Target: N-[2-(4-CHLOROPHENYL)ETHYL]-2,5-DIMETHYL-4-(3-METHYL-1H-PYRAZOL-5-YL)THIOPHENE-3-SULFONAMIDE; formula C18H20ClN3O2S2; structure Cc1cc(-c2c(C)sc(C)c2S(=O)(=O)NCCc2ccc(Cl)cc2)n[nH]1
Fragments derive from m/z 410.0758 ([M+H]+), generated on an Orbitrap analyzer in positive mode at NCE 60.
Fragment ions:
strong (>30%): 150.037 167.994 [C7H6NS2+] 191.064 [C10H11N2S+] 255.026 [C10H11N2O2S2+]
medium (5-30%): 42.034 [C2H4N+] 117.057 [C8H7N+] 139.031 [C8H8Cl+] 149.029 158.084 159.092 164.053 173.029 [C10H7NS+] 174.037 [C10H8NS+] 176.040 [C9H8N2S+] 182.009 186.004 [C7H8NOS2+] 191.994 207.059 209.021 [C9H9N2S2+] 219.989
